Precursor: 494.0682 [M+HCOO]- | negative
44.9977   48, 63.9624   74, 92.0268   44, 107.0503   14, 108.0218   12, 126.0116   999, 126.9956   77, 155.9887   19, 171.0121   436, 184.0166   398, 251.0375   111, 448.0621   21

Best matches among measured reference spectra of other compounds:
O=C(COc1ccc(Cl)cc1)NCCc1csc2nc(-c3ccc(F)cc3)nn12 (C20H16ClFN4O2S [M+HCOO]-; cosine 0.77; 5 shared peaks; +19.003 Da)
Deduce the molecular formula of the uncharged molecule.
C21H20ClNO6S
Predicted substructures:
amide; sulfone; methoxy; benzene ring; furan; aryl chloride
Assigned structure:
COc1ccc(S(=O)(=O)C(CNC(=O)COc2ccc(Cl)cc2)c2ccco2)cc1
MS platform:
Orbitrap ID-X, MSn scans merged into one pseudo-MS2
Collision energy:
stepped or merged NCE 15/20/40/60
